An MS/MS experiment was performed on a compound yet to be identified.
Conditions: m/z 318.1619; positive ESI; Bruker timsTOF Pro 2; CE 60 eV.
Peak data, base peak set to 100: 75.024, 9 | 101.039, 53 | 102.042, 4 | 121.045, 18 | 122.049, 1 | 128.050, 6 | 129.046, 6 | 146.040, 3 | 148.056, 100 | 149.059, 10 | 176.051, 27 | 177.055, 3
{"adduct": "[M+H]+", "neutral_mass": "317.1540", "precursor_ion": "C17H21FN3O2+", "fragments": "176.051 C10H7FNO+; 148.056 C9H7FN+; 128.050 C9H6N+; 121.045 C8H6F+", "formula": "C17H20FN3O2", "rdbe": "9", "groups": "amide; tertiary amine; benzene ring; piperidine; aryl fluoride", "smiles": "o1ccnc1-c1ccc(CN2CCCCC2(C)C(N)=O)c(F)c1"}
